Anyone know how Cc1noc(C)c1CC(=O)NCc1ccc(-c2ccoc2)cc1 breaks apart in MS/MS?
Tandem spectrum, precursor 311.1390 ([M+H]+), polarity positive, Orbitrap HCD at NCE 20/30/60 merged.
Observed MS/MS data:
m/z | Relative | Annotation
----- | ----- | -----
311.139 | 0.525 | C18H19N2O3+
157.065 | 1.000 | C11H9O+
155.060 | 0.026 | 
138.055 | 0.045 | C7H8NO2+
129.070 | 0.059 | C10H9+
128.062 | 0.111 | C10H8+
112.076 | 0.041 | C6H10NO+
70.065 | 0.034 | C4H8N+
